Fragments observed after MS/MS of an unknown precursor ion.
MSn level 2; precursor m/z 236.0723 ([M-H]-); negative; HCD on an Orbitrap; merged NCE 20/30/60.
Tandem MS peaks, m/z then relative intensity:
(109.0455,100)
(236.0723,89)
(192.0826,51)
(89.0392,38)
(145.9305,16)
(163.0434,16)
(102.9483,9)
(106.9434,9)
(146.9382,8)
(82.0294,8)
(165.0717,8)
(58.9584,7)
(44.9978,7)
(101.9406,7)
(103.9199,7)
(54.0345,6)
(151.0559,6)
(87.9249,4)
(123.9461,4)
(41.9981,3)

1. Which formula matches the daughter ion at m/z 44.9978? CHO2-
2. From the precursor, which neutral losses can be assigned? CO2 (carbon dioxide) to 192.0826
3. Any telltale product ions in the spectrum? 41.9981 = cyanate
4. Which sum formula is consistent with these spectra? C12H12FNO3
5. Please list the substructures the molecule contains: carboxylic acid, amide, benzene ring, aryl fluoride
6. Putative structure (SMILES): c1(C(=O)NC2(C(=O)O)CC2)cc(C)cc(F)c1
